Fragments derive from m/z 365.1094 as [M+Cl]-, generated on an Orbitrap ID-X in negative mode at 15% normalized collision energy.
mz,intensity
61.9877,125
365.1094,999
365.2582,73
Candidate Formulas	C18H22N2O2S (-0.6 ppm), C9H24FN6O2PS (-0.9 ppm), C20H23ClO2 (+4.1 ppm); 28 CHNOPSFCl formulas within 5 ppm
Formula	C18H22N2O2S
